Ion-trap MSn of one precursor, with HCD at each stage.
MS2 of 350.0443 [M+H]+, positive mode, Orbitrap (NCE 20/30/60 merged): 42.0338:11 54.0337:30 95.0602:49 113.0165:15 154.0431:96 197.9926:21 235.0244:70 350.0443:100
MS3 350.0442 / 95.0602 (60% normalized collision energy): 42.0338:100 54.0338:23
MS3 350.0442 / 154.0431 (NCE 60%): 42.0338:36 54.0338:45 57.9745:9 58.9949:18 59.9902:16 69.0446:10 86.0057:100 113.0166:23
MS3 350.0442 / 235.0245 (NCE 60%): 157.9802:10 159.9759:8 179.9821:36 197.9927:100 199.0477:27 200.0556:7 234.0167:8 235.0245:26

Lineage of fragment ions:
C12H12ClF3N5S+, minus C6H4ClF3N2 gives C6H8N3S+
C12H12ClF3N5S+, minus C3H5N3S gives C9H7ClF3N2+
formula: C12H11ClF3N5S
smiles: Cc1nnc(N2CC(Nc3ncc(C(F)(F)F)cc3Cl)C2)s1
